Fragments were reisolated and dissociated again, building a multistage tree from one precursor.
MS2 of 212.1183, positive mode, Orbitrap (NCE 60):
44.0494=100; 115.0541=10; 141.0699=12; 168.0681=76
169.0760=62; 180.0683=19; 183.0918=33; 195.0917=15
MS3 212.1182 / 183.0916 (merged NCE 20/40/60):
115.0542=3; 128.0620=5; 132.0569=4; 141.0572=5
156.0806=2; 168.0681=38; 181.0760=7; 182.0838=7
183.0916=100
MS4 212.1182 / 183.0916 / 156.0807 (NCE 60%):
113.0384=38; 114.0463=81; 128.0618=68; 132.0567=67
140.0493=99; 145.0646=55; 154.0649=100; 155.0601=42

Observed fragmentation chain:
C13H14N3+, minus CH3N gives C12H11N2+, minus CHN gives C11H10N+
What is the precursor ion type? [M+H]+
Elemental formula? C13H13N3
Predicted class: Organoheterocyclic compounds / Benzazepines
Proposed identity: Varenicline
Structure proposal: c1cnc2cc3c(cc2n1)C1CNCC3C1
